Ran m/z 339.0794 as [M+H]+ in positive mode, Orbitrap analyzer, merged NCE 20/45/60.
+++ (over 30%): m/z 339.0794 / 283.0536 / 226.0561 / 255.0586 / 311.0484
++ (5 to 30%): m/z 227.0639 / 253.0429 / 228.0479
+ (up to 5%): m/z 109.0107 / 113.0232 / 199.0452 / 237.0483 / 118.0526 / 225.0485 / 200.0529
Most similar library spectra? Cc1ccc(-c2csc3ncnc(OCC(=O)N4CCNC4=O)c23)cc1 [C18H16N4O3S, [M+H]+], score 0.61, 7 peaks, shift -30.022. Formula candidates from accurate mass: C18H14N2O3S (-1.2 ppm), C12H19ClF4O2S (-2.7 ppm), C19H15O4P (+3.9 ppm), C18H17ClF2S (+4.0 ppm); 51 CHNOPSFCl formulas within 5 ppm. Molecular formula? C18H14N2O3S. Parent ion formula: C18H15N2O3S+. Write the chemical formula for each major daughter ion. 311.0484 C16H11N2O3S+; 283.0536 C15H11N2O2S+; 255.0586 C14H11N2OS+; 227.0639 C13H11N2S+; 226.0561 C13H10N2S+. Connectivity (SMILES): O=C(Nc1ccc(-c2nc3ccccc3s2)cc1)C1=COCCO1.
